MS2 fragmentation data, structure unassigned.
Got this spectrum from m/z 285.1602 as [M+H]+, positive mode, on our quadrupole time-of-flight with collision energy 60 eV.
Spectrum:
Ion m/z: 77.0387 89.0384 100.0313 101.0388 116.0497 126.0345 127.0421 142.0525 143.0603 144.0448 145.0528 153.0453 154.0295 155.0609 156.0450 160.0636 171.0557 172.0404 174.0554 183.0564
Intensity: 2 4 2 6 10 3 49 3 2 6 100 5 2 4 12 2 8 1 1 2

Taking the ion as [M+H]+, the neutral mass is 285.1602 - 1.0073 = 284.1529 Da.
Even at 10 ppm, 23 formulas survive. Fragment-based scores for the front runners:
C8H22FN6O2P +1.2 ppm, 66%
C17H20N2O2 +1.6 ppm, 100%
C12H21ClN6 +4.6 ppm, 62%
C10H17FN8O +7.0 ppm, 80%
Only C17H20N2O2 explains m/z 172.0404, assigning it to C10H6NO2+; C10H17FN8O does not.
The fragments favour C17H20N2O2 (+1.6 ppm; RDBE 9).
Fragments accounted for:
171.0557 C10H7N2O+, loss of C7H14O
156.0450 C10H6NO+, loss of C7H15NO
145.0528 C9H7NO+, loss of C8H14NO
127.0421 C9H5N+, loss of C8H16NO2
116.0497 C8H6N+, loss of C9H15NO2
Parts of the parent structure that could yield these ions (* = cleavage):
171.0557 *NC(=O)c1cccc2cc(*)ncc12
156.0450 *C(=O)c1cccc2cc(*)ncc12
145.0528 *c1cccc2cc(O)ncc12
127.0421 *c1cc2cccc(*)c2cn1
The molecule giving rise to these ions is CC(C)(CNC(=O)c1cccc2cc(O)ncc12)C1CC1 (C17H20N2O2).
